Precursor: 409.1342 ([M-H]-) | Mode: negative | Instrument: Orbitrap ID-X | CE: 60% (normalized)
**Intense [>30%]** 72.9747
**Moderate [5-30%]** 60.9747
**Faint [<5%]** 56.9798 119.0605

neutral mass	410.1413
candidate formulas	C12H24FN8O3PS (+0.3 ppm), C21H22N4O3S (+0.5 ppm), C12H26Cl2F2N6O3 (+0.8 ppm), C17H31Cl2F3OS (-2.4 ppm), C11H28FN4O7PS (+3.5 ppm); 89 CHNOPSFCl formulas within 5 ppm
formula	C21H22N4O3S
rdbe	13
name	N-{3-[4-(PYRIDIN-2-YL)PIPERAZINE-1-CARBONYL]PHENYL}-5,6-DIHYDRO-1,4-OXATHIINE-2-CARBOXAMIDE
smiles	O=C(Nc1cccc(C(=O)N2CCN(c3ccccn3)CC2)c1)C1=CSCCO1
